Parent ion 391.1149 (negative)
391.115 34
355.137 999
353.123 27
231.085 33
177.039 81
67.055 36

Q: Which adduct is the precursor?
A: [M+Cl]-
Q: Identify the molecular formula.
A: C16H19F3N4O2
Q: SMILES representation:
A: CC1CCN1c1nc(N2CC3C(CC(=O)O)C3C2)cc(C(F)(F)F)n1
Q: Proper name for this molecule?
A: Ketohexokinase inhibitor 1
Q: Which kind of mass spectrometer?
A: Orbitrap ID-X
Q: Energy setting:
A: merged NCE 15/20/60
